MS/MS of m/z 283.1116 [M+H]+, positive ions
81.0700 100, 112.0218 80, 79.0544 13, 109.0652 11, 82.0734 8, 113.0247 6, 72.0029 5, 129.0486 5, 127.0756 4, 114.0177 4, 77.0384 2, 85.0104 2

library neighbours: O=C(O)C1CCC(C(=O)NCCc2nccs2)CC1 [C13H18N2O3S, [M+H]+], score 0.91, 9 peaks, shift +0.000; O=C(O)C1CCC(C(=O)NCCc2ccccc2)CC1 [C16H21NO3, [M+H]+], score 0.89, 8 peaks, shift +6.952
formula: C13H18N2O3S
smiles: C1CC(C(=O)O)CC(C(=O)NCc2nc(C)cs2)C1
name: 3-{[(4-methyl-1,3-thiazol-2-yl)methyl]carbamoyl}cyclohexane-1-carboxylic acid
instrument: Bruker timsTOF Pro 2
collision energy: 40 eV
ccs: 160.0
